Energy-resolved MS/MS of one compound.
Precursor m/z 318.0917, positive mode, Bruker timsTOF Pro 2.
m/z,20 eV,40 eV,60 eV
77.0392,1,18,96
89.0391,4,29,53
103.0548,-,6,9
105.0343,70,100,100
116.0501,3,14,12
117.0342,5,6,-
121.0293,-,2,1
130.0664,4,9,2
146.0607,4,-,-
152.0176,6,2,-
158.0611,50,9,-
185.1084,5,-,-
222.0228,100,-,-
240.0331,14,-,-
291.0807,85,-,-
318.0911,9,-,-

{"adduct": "[M+H]+", "formula": "C15H15N3O3S", "smiles": "Cc1nc(S(=O)(=O)N(CC#N)C2CC2)c(-c2ccccc2)o1"}
